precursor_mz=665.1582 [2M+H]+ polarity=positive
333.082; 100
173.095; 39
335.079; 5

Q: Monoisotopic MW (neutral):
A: 332.0743
Q: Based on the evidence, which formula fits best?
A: C15H13FN4O2S
Q: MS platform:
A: Bruker timsTOF Pro 2
Q: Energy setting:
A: stepped 20/40/60 eV
Q: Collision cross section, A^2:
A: 238.4
